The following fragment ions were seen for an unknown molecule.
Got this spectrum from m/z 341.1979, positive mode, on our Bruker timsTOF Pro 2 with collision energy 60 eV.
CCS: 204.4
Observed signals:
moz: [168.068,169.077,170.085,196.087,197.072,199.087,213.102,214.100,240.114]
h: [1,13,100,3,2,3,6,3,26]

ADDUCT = [M+H]+
PRECURSOR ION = C19H25N4O2+
FRAGMENTS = 240.114 C14H14N3O+, 213.102 C13H13N2O+, 199.087 C12H11N2O+, 170.085 C11H10N2+, 169.077 C11H9N2+
FORMULA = C19H24N4O2
RDBE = 10
SMILES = c1(Nc2ccncc2)ccc(C(=O)NC(C)C(=O)NC(C)CC)cc1
